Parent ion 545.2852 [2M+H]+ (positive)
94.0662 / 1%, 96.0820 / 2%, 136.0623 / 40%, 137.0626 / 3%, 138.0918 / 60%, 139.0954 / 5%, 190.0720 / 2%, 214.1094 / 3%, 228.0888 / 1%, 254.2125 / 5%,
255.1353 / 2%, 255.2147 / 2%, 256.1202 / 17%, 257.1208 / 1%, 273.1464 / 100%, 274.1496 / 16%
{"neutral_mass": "272.1386", "formula": "C13H16N6O", "name": "9-({[1,2,4]triazolo[4,3-a]pyrazin-8-yl}amino)-5-azaspiro[3.5]nonan-6-one", "smiles": "O=C1CCC(Nc2nccn3cnnc23)C2(CCC2)N1", "instrument": "Bruker timsTOF Pro 2", "collision_energy": "40 eV", "ccs": "224.3"}
